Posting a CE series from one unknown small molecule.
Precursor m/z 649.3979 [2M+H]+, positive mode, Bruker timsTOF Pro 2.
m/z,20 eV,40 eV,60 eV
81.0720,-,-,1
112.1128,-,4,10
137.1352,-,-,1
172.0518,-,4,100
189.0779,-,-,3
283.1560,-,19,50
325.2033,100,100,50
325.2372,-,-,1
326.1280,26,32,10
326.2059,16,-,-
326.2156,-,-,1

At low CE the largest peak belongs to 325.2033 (C19H25N4O+); by high CE, 172.0518 (C9H6N3O+) is largest.
Question: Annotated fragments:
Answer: 325.2033 C19H25N4O+, 283.1560 C16H19N4O+, 172.0518 C9H6N3O+, 112.1128 C7H14N+
Question: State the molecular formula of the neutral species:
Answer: C19H24N4O
Question: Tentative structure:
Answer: C=CCC1N(C(=O)c2cccc(-n3cncn3)c2)CCCC1(C)C
